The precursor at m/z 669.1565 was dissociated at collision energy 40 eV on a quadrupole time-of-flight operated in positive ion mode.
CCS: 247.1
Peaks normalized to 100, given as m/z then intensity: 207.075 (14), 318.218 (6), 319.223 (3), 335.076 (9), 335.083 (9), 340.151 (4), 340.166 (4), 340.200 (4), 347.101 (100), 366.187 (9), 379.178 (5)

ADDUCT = [2M+H]+
FORMULA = C14H14N4O4S
SMILES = CN(C)c1cccc(-c2nnc(NS(=O)(=O)c3ccoc3)o2)c1
